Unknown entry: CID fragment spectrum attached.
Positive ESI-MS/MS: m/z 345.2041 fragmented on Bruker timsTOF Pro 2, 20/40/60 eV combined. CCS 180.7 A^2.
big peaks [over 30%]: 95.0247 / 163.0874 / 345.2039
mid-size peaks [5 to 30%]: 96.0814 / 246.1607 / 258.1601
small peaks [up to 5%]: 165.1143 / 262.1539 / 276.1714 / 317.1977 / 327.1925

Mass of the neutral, [M+H]+ basis: 345.2041 - 1.0073 = 344.1968 Da
Formula: C17H24N6O2, +2.2 ppm, RDBE 9 (one of 38 candidates at 10 ppm).
Given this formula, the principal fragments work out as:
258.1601 C15H20N3O+, loss of C2H5N3O
246.1607 C14H20N3O+, loss of C3H5N3O
165.1143 C8H13N4+, loss of C9H12N2O2
163.0874 C9H11N2O+, loss of C8H14N4O
96.0814 C6H10N+, loss of C11H15N5O2
95.0247 C4H3N2O+, loss of C13H22N4O
Fragments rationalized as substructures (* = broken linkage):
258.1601 *CC1(*)CCCN(C(=O)c2ccn(C3CCCC3)n2)C1
246.1607 *C1(*)CCCN(C(=O)c2ccn(C3CCCC3)n2)C1
165.1143 *N1CCCC(*)(Cn2ccnn2)C1
163.0874 *C(=O)c1ccn(C2CCCC2)n1
Structure: C1(n2ccc(C(=O)N3CCCC(O)(Cn4ccnn4)C3)n2)CCCC1 (C17H24N6O2).
